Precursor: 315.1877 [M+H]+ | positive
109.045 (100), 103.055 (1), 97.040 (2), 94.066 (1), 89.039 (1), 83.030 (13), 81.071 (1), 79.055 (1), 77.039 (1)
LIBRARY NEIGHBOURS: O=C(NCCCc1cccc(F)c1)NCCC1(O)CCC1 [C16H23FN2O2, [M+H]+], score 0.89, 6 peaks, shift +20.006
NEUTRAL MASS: 314.1794
CANDIDATE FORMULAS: C19H23FN2O (+3.1 ppm), C12H20F2N8 (+8.0 ppm), C14H26N4O2S (+8.8 ppm); 23 CHNOPSFCl formulas within 10 ppm
FORMULA: C19H23FN2O
PRECURSOR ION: C19H24FN2O+
FRAGMENTS: 109.045 C7H6F+
RDBE: 9
SMILES: CCC(Cc1ccc(F)cc1)NC(=O)C1(C#N)CC12CCCC2
INSTRUMENT: Bruker timsTOF Pro 2
COLLISION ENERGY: 60 eV
CCS: 175.6
